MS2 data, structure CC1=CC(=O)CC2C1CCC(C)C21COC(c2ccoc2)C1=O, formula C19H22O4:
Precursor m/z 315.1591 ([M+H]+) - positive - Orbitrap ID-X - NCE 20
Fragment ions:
Strong (> 30 %) | 269.1539 [C18H21O2+]; 315.1598 [C19H23O4+]
Medium (5–30 %) | 121.0647 [C8H9O+]; 161.0961 [C11H13O+]; 175.1119 [C12H15O+]; 201.1275 [C14H17O+]; 211.1120 [C15H15O+]; 227.1433 [C16H19O+]; 241.1589 [C17H21O+]; 251.1431 [C18H19O+]; 287.1648 [C18H23O3+]; 297.1493 [C19H21O3+]
Weak (≤ 5 %) | 105.0696 [C8H9+]; 187.1118 [C13H15O+]; 225.1279 [C16H17O+]; 247.1333 [C15H19O3+]
